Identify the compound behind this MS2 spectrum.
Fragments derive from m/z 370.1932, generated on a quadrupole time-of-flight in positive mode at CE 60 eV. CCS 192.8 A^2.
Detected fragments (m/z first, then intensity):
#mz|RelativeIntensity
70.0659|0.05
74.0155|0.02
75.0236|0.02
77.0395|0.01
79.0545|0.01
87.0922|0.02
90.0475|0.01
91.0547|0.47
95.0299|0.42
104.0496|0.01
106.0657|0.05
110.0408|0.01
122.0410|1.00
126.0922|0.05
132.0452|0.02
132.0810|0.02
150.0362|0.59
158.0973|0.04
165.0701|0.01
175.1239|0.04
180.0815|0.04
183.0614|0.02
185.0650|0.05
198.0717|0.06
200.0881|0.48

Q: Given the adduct [M+H]+, what is the neutral mass? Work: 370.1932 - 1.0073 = 369.1859 Da.
Accurate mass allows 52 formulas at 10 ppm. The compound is C21H24FN3O2 (+1.8 ppm, 11 rings plus double bonds).
So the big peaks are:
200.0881 C13H11FN+, loss of C8H14N2O2
198.0717 C13H9FN+, loss of C8H16N2O2
150.0362 C8H5FNO+, loss of C13H20N2O
126.0922 C7H12NO+, loss of C14H13FN2O
122.0410 C7H5FN+, loss of C14H20N2O2
106.0657 C7H8N+, loss of C14H17FN2O2
95.0299 C6H4F+, loss of C15H21N3O2
91.0547 C7H7+, loss of C14H18FN3O2; benzyl/tropylium
70.0659 C4H8N+, loss of C17H17FN2O2; pyrrolinium (proline/pyrrolidine immonium)
Parts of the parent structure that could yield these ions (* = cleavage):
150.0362 *C(*)C(=O)Nc1ccc(F)cc1
126.0922 *C1CCN(C(=O)CC)C1
106.0657 *NC(*)c1ccccc1
95.0299 *c1ccc(F)cc1
Best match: CCC(=O)N1CCC(NC(C(=O)Nc2ccc(F)cc2)c2ccccc2)C1 [C21H24FN3O2]
Configuration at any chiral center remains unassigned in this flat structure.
